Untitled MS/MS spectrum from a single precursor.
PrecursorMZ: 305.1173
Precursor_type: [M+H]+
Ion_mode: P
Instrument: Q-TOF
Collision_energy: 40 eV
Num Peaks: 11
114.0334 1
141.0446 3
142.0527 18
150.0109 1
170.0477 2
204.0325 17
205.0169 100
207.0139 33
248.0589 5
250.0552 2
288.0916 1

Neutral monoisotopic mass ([M+H]+): 305.1173 - 1.0073 = 304.1100 Da
10 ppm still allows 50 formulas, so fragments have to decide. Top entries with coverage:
C13H16N6OS -2.0 ppm, 81%
C15H17ClN4O +3.1 ppm, 81%
C14H17N4O2P +3.7 ppm, 81%
C7H21ClN6O3S +5.2 ppm, 79%
C13H13FN6O2 +5.3 ppm, 81%
Candidates C15H17ClN4O and C13H16N6OS share identical fragment coverage; final call C15H17ClN4O (+3.1 ppm, RDBE 9).
Reading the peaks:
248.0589 C12H11ClN3O+, loss of C3H7N
205.0169 C10H6ClN2O+, loss of C5H12N2
204.0325 C10H7ClN3+, loss of C5H11NO
142.0527 C9H6N2+, loss of C6H12ClN2O
141.0446 C9H5N2+, loss of C6H13ClN2O
Each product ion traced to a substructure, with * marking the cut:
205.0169 *C(=O)c1ccn(-c2ccccc2Cl)n1
142.0527 *c1ccn(-c2ccccc2*)n1
141.0446 *c1ccn(-c2ccccc2*)n1
Match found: C15H17ClN4O / CC1CNCCN1C(=O)c1ccn(-c2ccccc2Cl)n1
